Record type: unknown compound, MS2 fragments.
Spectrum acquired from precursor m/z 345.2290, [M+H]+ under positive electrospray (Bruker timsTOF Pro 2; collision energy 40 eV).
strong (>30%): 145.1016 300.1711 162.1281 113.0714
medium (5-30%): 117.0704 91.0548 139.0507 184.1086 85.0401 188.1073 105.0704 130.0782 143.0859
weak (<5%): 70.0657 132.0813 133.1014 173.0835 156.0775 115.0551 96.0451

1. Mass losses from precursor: C2H7N (dimethylamine or ethylamine) to 300.1711
2. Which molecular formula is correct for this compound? C19H28N4O2
3. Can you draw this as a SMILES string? CCNC(=O)N1CCC(NC(=O)N2Cc3ccccc3C(C)(C)C2)C1
